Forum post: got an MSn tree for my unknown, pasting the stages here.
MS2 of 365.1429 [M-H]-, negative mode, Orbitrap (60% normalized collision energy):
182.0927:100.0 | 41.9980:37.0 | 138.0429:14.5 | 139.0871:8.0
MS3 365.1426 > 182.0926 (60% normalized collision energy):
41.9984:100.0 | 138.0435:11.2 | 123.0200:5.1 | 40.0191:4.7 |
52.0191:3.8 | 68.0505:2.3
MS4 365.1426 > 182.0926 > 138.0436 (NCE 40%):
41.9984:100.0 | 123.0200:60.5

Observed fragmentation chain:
C17H19F2N4O3- -(C9H7F2NO)-> C8H12N3O2- -(C2H6N)-> C6H6N2O2-
Formula	C17H20F2N4O3
Smiles	CC(NC(=O)N1CCC2(CC1)NC(=O)N(C)C2=O)c1cccc(F)c1F
